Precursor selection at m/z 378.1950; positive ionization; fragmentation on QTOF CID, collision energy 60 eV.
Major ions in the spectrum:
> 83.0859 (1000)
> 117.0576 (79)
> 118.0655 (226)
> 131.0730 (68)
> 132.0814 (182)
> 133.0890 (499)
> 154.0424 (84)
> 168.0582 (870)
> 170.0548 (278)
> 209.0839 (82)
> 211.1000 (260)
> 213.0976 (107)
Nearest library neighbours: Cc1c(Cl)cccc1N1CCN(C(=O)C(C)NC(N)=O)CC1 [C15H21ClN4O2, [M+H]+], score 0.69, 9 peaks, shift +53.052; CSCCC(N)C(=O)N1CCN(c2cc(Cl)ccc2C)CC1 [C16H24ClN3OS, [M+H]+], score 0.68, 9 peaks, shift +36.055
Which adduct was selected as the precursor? [M+H]+
What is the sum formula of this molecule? C20H28ClN3O2
Canonical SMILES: Cc1ccc(Cl)cc1N1CCN(C(=O)CNC(=O)C2CCCCC2)CC1
What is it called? N-{2-[4-(5-chloro-2-methylphenyl)piperazin-1-yl]-2-oxoethyl}cyclohexanecarboxamide
